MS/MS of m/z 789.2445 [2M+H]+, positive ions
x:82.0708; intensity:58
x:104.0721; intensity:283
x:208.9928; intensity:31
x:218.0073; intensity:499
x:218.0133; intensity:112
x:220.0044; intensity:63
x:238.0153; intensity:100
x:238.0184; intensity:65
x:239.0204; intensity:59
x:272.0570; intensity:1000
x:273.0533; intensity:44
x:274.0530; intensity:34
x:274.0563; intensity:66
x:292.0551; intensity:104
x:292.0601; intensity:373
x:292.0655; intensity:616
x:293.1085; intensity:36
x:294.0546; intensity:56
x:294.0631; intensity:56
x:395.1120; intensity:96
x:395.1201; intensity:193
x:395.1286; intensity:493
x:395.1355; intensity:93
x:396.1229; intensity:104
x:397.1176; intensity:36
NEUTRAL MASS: 394.1174
FORMULA: C16H21F3N2O4S
PRECURSOR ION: C32H43F6N4O8S2+
FRAGMENTS: 104.0721 C4H10NO2+
SMILES: CCN(CC(=O)O)C1CCN(S(=O)(=O)c2ccccc2C(F)(F)F)CC1
INSTRUMENT: Bruker timsTOF Pro 2
COLLISION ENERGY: 60 eV
CCS: 260.5
